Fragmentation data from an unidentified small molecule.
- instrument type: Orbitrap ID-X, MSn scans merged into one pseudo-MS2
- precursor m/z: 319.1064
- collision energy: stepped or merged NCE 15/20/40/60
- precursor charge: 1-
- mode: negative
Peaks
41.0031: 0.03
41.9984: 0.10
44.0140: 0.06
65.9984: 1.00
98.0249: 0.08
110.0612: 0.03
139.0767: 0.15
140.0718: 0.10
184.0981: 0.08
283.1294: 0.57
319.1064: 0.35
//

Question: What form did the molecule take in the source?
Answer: [M+Cl]-
Question: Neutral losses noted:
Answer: ClH (hydrogen chloride) to 283.1294
Question: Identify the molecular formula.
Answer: C13H20N2O5
Question: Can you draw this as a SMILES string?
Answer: COc1cc(C(=O)NC(CCO)C2CCOCC2)on1
